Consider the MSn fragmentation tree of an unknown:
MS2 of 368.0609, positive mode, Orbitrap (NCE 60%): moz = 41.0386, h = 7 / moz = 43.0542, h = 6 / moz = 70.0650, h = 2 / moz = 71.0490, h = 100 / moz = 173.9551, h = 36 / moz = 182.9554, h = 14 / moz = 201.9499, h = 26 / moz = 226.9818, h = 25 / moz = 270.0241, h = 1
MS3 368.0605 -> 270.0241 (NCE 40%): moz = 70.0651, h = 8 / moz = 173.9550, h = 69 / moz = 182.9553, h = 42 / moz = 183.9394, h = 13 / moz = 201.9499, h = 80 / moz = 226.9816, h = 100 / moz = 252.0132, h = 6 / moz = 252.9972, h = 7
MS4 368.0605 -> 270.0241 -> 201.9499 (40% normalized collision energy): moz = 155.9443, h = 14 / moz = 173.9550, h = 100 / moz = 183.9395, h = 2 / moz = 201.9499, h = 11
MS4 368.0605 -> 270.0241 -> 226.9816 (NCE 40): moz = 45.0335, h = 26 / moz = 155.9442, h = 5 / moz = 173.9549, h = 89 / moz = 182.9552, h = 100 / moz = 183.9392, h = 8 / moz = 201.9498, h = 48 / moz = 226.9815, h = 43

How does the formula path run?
C15H19BrN3O3+ -(C5H6O2)-> C10H13BrN3O+ -(C2H5N)-> C8H8BrN2O+
adduct: [M+H]+
formula: C15H18BrN3O3
smiles: O=C(c1ccc(Br)cn1)N1CCN(C(=O)C2CCCO2)CC1
